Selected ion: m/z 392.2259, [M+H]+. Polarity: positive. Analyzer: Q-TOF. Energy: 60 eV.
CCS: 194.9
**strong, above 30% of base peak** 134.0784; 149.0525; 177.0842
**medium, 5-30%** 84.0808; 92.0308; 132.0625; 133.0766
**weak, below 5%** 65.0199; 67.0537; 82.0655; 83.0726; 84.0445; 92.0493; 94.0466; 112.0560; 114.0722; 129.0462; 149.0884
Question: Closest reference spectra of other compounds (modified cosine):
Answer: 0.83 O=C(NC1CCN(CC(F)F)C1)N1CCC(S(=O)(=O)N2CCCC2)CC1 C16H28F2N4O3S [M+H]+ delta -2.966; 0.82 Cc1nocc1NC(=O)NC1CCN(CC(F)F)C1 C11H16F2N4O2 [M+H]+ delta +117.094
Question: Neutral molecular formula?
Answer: C20H27F2N5O
Question: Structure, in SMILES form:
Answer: C(F)(F)CN1CCC(NC(=O)N2CCC(n3c(C)nc4ccccc43)CC2)C1
